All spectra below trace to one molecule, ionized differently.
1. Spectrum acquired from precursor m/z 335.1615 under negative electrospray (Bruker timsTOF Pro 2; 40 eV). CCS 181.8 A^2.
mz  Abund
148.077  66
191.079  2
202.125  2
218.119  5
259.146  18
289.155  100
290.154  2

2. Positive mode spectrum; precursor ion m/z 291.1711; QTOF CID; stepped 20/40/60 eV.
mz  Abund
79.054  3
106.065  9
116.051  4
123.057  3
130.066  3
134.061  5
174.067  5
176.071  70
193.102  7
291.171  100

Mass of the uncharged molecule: 290.1633 from 335.1615 as [M+HCOO]-; 290.1638 from 291.1711 as [M+H]+.
FORMULA	C16H22N2O3
FRAGMENTS	from the [M+H]+ precursor, 176.071 C10H10NO2+; 174.067 C11H10O2+; 134.061 C8H8NO+; 116.051 C8H6N+; 106.065 C7H8N+
NAME	N-(4,4-dimethyloxolan-3-yl)-4-(acetamidomethyl)benzamide
SMILES	CC(=O)NCc1ccc(C(=O)NC2COCC2(C)C)cc1
